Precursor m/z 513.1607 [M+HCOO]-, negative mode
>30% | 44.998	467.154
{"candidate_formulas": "C22H28O11 (-1.4 ppm), C15H25FN6O10 (+1.9 ppm), C18H36Cl2FO6P (+3.1 ppm), C21H35Cl2FN2S2 (+4.7 ppm); 157 CHNOPSFCl formulas within 5 ppm", "formula": "C22H28O11", "neutral_losses": "CH2O2 (formic acid from the adduct) to 467.154", "name": "Prim-O-glucosylcimifugin", "smiles": "COc1c2c(cc3oc(COC4OC(CO)C(O)C(O)C4O)cc(=O)c13)OC(C(C)(C)O)C2", "main_family": "Apiaceae", "instrument": "Orbitrap ID-X", "collision_energy": "NCE 30%"}
